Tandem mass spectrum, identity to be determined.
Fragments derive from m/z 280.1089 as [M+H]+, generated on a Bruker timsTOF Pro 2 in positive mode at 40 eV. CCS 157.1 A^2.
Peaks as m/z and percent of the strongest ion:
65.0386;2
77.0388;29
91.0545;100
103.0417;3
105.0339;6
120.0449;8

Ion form [M+H]+; neutral M computed as 280.1089 - 1.0073 = 279.1016.
Searched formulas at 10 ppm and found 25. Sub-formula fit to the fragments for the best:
C9H13N9S +0.6 ppm, 100%
C16H13N3O2 +3.0 ppm, 100%
C11H14ClN7 +6.1 ppm, 100%
C11H11F2N7 -9.9 ppm, 100%
C16H13N3O2 and C9H13N9S tie on the fragments. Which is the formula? C16H13N3O2 (+3.0 ppm, RDBE 12).
Peak-by-peak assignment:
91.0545 C7H7+, loss of C9H7N3O2; benzyl/tropylium
77.0388 C6H5+, loss of C10H9N3O2; phenyl
Pieces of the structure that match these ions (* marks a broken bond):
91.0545 *Cc1ccccc1
Answer: C16H13N3O2, O=C(Cc1ccccc1)Nc1nonc1-c1ccccc1
